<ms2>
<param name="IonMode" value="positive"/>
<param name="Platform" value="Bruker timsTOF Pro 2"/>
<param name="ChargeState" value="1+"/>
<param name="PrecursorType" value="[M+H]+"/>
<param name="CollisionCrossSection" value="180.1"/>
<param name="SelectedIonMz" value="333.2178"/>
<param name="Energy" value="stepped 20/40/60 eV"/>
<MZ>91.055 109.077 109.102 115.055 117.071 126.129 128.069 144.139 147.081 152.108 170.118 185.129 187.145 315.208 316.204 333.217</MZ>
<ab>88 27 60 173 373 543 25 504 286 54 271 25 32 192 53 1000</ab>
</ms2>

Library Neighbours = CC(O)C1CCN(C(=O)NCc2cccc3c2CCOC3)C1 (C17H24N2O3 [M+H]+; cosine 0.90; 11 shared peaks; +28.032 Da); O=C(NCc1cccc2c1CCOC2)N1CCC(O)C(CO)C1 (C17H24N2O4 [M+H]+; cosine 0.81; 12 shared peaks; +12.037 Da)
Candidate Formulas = C19H28N2O3 (+1.6 ppm), C17H30F2N2S (+2.2 ppm), C17H25FN6 (-5.9 ppm), C19H28F4 (-6.6 ppm), C14H26F2N6O (-9.3 ppm); 18 CHNOPSFCl formulas within 10 ppm
Formula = C19H28N2O3
Precursor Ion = C19H29N2O3+
Diagnostic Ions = 91.055 = benzyl/tropylium
Smiles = O=C(NCc1cccc2c1CCOC2)N1CCC(O)CC(C)(C)C1
